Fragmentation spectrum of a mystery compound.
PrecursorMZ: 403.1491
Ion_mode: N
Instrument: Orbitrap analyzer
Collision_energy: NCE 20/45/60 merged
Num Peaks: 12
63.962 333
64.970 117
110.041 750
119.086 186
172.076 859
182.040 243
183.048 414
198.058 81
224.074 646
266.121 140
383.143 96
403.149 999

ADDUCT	[M-H]-
PRECURSOR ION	C21H24FN2O3S-
FRAGMENTS	224.074 C11H14NO2S-, 172.076 C11H10NO-, 110.041 C6H5FN-
FORMULA	C21H25FN2O3S
SMILES	Cc1cc(C)c(S(=O)(=O)N2CCCC(C(=O)Nc3ccccc3F)C2)c(C)c1
